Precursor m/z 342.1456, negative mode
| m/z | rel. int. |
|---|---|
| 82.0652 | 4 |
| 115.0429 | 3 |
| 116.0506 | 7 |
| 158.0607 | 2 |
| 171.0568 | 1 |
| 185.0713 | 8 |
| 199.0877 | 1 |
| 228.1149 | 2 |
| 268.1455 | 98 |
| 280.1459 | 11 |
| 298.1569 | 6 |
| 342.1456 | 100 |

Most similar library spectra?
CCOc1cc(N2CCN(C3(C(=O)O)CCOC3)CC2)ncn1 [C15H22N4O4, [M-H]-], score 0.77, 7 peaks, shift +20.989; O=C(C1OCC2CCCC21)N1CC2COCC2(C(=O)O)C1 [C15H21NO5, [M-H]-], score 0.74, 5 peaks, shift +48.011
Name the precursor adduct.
[M-H]-
What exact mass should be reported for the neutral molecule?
343.1532
Formulas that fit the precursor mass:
C18H21N3O4 (-1.0 ppm), C18H27ClFNS (-2.3 ppm), C13H24F3N3O2S (-3.7 ppm), C15H31Cl2NOS (+7.4 ppm); 52 CHNOPSFCl formulas within 10 ppm
Formula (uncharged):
C18H21N3O4
Which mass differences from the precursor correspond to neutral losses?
CO2 (carbon dioxide) to 298.1569
Please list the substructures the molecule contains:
carboxylic acid, amide, tertiary amine, nitrile, benzene ring, piperazine
Molecular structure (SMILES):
N#CCc1cccc(C(=O)N2CCN(C3(C(=O)O)CCOC3)CC2)c1
MS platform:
Bruker timsTOF Pro 2
Which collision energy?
20/40/60 eV combined
CCS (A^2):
202.8
